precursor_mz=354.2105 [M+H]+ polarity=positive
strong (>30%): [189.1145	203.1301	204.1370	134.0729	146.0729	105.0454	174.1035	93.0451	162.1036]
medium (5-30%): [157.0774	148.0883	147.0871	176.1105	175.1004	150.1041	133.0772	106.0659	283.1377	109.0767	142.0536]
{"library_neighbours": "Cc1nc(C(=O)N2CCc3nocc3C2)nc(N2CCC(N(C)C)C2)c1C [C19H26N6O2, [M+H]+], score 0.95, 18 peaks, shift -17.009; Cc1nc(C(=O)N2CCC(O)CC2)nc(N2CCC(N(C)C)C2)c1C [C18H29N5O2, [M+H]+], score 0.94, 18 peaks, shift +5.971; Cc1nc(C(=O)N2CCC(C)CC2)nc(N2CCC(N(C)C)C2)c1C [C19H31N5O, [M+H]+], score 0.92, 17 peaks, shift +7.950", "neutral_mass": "353.2027", "formula": "C17H25F2N5O", "precursor_ion": "C17H26F2N5O+", "smiles": "Cc1nc(C(=O)N2CCC(F)(F)C2)nc(N2CCC(N(C)C)C2)c1C", "name": "(3R)-1-[2-(3,3-difluoropyrrolidine-1-carbonyl)-5,6-dimethylpyrimidin-4-yl]-N,N-dimethylpyrrolidin-3-amine", "instrument": "Bruker timsTOF Pro 2", "collision_energy": "60 eV", "ccs": "182.8"}
